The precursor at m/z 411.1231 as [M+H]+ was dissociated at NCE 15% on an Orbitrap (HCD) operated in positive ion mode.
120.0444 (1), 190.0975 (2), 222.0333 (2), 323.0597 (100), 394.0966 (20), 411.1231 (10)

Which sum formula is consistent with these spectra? C19H18N6O3S
Tentative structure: C(CC(N)=O)NC(=O)c1ccc(NC(=O)c2csc(Nc3ccccn3)n2)cc1
